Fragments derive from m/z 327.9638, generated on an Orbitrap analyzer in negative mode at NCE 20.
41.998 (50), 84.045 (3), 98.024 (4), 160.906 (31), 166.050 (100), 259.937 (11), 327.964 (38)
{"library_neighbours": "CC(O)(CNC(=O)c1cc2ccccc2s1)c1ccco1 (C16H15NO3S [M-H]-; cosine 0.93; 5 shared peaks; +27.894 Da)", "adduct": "[M-H]-", "neutral_mass": "328.9721", "formula": "C12H12BrNO3S", "fragments": "259.937 C8H7BrNO2S-, 166.050 C8H8NO3-, 160.906 C4H2BrS-, 98.024 C4H4NO2-, 84.045 C4H6NO-, 41.998 CNO-", "diagnostic_ions": "41.998 = cyanate", "rdbe": "7", "smiles": "CC(O)(CNC(=O)c1cc(Br)cs1)c1ccco1"}
